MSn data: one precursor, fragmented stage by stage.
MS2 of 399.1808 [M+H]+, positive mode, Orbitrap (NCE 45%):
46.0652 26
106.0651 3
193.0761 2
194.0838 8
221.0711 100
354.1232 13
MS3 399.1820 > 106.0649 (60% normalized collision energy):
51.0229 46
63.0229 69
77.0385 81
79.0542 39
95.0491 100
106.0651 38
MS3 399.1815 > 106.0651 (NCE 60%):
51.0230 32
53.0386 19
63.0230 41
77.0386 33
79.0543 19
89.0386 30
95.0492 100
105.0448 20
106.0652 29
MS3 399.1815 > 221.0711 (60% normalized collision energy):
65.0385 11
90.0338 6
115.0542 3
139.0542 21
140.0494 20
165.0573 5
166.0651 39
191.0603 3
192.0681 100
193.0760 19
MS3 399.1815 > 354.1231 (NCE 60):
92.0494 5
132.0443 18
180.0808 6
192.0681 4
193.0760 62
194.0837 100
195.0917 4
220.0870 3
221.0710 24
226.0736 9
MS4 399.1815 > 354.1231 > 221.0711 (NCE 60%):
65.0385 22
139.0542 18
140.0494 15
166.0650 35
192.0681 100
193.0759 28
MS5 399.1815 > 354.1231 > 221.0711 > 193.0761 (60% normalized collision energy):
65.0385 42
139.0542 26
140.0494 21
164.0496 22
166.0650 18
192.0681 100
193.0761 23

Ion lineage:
C24H23N4O2+ -(C17H15N3O2)-> C7H8N+
C24H23N4O2+ -(C17H15N3O2)-> C7H8N+
C24H23N4O2+ -(C10H14N2O)-> C14H9N2O+
C24H23N4O2+ -(C2H7N)-> C22H16N3O2+ -(C8H7NO)-> C14H9N2O+ -(CO)-> C13H9N2+
Question: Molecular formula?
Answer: C24H22N4O2
Question: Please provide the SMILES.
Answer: CN(C)C(=O)Cc1ccc(NC(=O)c2ccc(-n3cnc4ccccc43)cc2)cc1
